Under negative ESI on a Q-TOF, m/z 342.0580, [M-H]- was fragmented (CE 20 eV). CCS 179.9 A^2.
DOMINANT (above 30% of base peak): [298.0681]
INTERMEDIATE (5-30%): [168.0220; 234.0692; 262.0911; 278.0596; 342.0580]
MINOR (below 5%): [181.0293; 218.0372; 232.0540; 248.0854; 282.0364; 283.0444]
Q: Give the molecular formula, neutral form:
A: C15H18ClNO4S
Q: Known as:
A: 1-(4-chloro-2-methylbenzoyl)-4-methanesulfinylpiperidine-4-carboxylic acid
Q: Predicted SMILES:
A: Cc1cc(Cl)ccc1C(=O)N1CCC(C(=O)O)(S(C)=O)CC1
